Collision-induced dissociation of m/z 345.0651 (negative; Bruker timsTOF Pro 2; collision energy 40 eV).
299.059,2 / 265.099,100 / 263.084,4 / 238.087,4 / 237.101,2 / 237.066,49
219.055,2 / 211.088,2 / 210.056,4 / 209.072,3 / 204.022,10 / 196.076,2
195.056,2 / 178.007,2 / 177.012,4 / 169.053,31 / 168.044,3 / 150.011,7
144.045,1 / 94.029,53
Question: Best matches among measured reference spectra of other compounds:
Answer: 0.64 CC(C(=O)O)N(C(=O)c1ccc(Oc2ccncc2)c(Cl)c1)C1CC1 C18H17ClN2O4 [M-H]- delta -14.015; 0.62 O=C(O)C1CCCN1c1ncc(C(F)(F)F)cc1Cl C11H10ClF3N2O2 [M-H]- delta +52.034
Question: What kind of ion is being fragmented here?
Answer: [M-H]-
Question: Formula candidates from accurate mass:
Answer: C17H15ClN2O4 (+1.0 ppm), C8H20ClN6O3PS (-5.8 ppm), C20H11FN2O3 (-8.7 ppm); 110 CHNOPSFCl formulas within 10 ppm
Question: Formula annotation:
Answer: C17H15ClN2O4
Question: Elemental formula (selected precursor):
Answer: C17H14ClN2O4-
Question: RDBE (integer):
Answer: 11
Question: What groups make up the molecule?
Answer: carboxylic acid, amide, benzene ring, pyridine, pyrrolidine, aryl chloride
Question: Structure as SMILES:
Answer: n1ccc(Oc2ccc(C(=O)N3CCCC3C(=O)O)cc2Cl)cc1
Question: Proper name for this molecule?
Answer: (2R)-1-[3-chloro-4-(pyridin-4-yloxy)benzoyl]pyrrolidine-2-carboxylic acid
